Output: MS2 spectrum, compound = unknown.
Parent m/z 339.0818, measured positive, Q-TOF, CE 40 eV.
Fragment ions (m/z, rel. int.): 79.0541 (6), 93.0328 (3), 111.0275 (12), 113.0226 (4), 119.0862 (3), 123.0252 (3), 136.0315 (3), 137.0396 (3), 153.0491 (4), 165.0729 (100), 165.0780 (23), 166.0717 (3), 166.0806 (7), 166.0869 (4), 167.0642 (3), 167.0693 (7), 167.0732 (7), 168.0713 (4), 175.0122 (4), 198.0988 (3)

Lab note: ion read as [M+Na]+, so M = 339.0818 - 22.9892 = 316.0926 Da.
formula_candidates=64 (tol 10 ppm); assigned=C13H20N2O3S2; error=+3.3 ppm; rdbe=5
Peak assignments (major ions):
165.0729 C10H13S+, loss of C3H7N2NaO3S
123.0252 C7H7S+, loss of C6H13N2NaO3S
111.0275 C6H7S+, loss of C7H13N2NaO3S
Bond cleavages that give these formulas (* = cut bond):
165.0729 *Cc1cc2c(s1)CCCCC2
The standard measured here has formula C13H20N2O3S2 and structure CNS(=O)(=O)CC(=O)NCc1cc2c(s1)CCCCC2.
